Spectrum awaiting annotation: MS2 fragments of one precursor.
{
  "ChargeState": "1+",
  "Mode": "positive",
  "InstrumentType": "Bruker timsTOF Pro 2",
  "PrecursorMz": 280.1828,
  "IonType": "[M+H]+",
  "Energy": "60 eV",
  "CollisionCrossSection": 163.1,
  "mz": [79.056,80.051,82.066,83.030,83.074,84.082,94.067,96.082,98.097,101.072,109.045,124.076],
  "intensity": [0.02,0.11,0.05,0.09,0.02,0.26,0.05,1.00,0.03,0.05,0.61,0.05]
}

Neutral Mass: 279.1747
Precursor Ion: C15H23FN3O+
Fragments: 124.076 C7H10NO+; 109.045 C7H6F+; 101.072 C4H9N2O+; 96.082 C6H10N+; 84.082 C5H10N+; 82.066 C5H8N+
Diagnostic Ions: 109.045 = fluorobenzyl; 84.082 = tetrahydropyridinium (piperidine type)
Formula: C15H22FN3O
Rdbe: 6
Groups: amide; secondary amine; tertiary amine; benzene ring; piperidine; aryl fluoride
Smiles: CNC(=O)CN1CCC(NCc2ccccc2F)CC1
Name: 2-(4-{[(2-fluorophenyl)methyl]amino}piperidin-1-yl)-N-methylacetamide
